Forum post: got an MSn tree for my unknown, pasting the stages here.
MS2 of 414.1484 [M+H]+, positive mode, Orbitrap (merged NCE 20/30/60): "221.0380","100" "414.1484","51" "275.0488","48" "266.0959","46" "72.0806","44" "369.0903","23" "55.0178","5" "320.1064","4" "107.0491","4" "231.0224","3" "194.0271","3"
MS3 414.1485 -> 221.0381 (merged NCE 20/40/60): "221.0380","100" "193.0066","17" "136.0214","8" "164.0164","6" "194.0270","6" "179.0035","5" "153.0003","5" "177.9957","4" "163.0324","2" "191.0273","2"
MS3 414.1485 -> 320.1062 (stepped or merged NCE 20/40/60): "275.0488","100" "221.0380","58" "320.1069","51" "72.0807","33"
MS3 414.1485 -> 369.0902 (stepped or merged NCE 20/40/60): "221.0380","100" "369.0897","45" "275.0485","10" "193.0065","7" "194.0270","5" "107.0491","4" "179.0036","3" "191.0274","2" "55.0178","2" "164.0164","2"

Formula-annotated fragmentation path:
C21H24N3O4S+ -(C11H15NO2)-> C10H9N2O2S+
C21H24N3O4S+ -(C6H6O)-> C15H18N3O3S+
C21H24N3O4S+ -(C2H7N)-> C19H17N2O4S+
Formula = C21H23N3O4S
Smiles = CN(C)CCN(C(=O)CCOc1ccccc1)c1nc2cc3c(cc2s1)OCO3
